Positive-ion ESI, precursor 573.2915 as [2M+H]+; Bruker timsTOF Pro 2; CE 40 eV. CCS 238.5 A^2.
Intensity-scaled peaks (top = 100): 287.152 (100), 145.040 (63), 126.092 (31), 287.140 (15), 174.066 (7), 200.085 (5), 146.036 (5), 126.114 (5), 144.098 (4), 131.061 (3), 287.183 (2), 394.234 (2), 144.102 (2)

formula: C15H18N4O2
fragments: 287.152 C15H19N4O2+; 145.040 C8H5N2O+; 126.092 C7H12NO+
smiles: O=C(c1ccc2[nH]cnc2c1)N1CC(N2CCOCC2)C1
name: 5-[3-(morpholin-4-yl)azetidine-1-carbonyl]-1H-1,3-benzodiazole
